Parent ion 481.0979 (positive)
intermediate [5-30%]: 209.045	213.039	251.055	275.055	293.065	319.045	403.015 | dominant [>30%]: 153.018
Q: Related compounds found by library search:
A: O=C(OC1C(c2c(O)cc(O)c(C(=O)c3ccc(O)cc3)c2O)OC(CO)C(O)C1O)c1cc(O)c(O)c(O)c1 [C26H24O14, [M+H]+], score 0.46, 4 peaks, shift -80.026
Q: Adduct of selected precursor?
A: [M+H]+
Q: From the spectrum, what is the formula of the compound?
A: C21H20O13
Q: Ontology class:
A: Benzenoids / Benzene and substituted derivatives
Q: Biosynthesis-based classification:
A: Shikimates and Phenylpropanoids; Coumarins; Isocoumarins
Q: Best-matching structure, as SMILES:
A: COc1c(O)cc2c(c1O)C1OC(COC(=O)c3cc(O)c(O)c(O)c3)C(O)C(O)C1OC2=O
Q: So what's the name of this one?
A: 11-o-Galloylbergenin
Q: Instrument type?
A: Orbitrap ID-X
Q: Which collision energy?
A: NCE 15
